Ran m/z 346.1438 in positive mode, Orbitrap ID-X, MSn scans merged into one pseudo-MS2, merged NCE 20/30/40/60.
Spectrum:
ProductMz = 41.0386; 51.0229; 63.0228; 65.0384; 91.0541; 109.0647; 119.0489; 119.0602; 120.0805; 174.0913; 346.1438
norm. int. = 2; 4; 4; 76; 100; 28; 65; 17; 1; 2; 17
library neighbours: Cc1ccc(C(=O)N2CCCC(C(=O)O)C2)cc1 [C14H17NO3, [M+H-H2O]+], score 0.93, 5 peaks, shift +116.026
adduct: [M+H]+
formula: C22H19NO3
precursor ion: C22H20NO3+
smiles: Cc1cccc(C(=O)Nc2cccc(OC(=O)c3cccc(C)c3)c2)c1
